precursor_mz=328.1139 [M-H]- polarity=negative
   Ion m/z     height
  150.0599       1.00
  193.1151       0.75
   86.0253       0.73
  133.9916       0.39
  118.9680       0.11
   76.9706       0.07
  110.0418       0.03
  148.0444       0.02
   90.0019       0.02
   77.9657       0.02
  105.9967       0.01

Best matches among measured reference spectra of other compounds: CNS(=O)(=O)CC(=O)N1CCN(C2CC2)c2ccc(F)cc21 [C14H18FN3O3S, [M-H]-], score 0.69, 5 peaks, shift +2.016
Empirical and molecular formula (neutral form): C14H20FN3O3S
What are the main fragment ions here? 193.1151 C11H14FN2-; 133.9916 C3H4NO3S-; 118.9680 C2HNO3S-
In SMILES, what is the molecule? CCCN1CCN(C(=O)CS(=O)(=O)NC)c2cc(F)ccc21
Instrument: Bruker timsTOF Pro 2
Collision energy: 40 eV
CCS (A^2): 176.7
